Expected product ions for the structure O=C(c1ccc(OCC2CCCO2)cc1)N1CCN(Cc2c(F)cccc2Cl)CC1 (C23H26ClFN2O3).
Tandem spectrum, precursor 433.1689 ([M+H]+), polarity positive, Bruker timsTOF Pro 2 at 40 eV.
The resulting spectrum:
67.054=2 <C5H7+>
85.065=26 <C5H9O+>
121.029=100 <C7H5O2+>
205.087=35 <C12H13O3+>
